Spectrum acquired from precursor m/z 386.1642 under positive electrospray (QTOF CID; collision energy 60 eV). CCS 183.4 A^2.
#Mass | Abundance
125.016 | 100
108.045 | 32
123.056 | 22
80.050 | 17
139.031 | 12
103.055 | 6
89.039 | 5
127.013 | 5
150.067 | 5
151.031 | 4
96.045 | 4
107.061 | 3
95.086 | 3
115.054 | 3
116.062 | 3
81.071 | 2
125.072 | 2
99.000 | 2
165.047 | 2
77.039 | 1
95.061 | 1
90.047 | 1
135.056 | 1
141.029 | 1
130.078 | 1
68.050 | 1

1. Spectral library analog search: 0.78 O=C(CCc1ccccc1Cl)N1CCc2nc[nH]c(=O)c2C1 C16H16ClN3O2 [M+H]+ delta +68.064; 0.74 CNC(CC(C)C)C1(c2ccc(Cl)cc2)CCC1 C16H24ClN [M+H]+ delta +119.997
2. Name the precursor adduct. [M+H]+
3. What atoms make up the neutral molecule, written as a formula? C21H24ClN3O2
4. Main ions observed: 125.016 C7H6Cl+, 123.056 C6H7N2O+, 108.045 C6H6NO+
5. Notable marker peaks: 125.016 = chlorobenzyl
6. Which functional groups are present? amide, benzene ring, pyrimidine, aryl chloride
7. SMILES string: [nH]1cnc2c(c1=O)CN(C(=O)C1(Cc3cccc(Cl)c3)CCCCC1)CC2
